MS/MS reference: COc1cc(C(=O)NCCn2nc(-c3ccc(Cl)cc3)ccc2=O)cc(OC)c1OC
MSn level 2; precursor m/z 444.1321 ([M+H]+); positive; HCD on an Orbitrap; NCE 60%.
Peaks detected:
picco 79.0542: 10 "C6H7+"
picco 81.0335: 5
picco 81.0698: 5
picco 96.0569: 5
picco 109.0648: 8 "C7H9O+"
picco 122.0362: 6
picco 124.0519: 11
picco 139.0754: 21 "C8H11O2+"
picco 152.0468: 28
picco 167.0704: 12 "C9H11O3+"
picco 185.0810: 9
picco 195.0652: 100 "C10H11O4+"
